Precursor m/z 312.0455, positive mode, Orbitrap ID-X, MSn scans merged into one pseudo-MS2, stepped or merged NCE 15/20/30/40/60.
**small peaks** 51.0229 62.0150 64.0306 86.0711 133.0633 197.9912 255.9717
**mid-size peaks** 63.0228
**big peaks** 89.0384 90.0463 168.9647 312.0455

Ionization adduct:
[M+H]+
Uncharged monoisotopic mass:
311.0382
Calculated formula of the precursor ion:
C11H15BrN5O+
Peak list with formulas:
168.9647 C7H6Br+, 90.0463 C7H6+, 89.0384 C7H5+
How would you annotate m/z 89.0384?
C7H5+
Chemical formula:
C11H14BrN5O
Functional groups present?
alcohol; secondary amine; benzene ring; aryl bromide
Deduced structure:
Cn1nnc(C(O)CNCc2ccc(Br)cc2)n1
